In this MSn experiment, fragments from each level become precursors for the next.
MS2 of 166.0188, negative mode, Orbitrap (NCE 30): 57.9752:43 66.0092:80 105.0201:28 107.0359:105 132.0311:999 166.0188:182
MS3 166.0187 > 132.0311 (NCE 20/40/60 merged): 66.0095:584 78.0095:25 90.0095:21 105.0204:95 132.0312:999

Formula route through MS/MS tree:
C5H4N5S- -(H2S)-> C5H2N5-
Determine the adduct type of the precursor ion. [M-H]-. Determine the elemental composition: C5H5N5S. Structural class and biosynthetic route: Alkaloids; Pseudoalkaloids. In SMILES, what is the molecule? Nc1nc(S)c2[nH]cnc2n1. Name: 6-Thioguanine. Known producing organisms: Paris polyphylla.
